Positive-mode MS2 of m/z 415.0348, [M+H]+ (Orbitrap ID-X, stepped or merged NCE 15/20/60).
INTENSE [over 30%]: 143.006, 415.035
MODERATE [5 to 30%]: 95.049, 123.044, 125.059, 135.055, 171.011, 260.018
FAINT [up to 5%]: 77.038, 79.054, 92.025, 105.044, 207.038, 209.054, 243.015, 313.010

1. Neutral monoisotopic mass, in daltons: 414.0275
2. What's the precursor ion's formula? C17H17ClFN2O3S2+
3. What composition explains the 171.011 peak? C7H7O3S+
4. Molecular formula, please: C17H16ClFN2O3S2
5. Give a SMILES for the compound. COc1ccc(S(=O)(=O)N2CCN=C2SCc2c(F)cccc2Cl)cc1
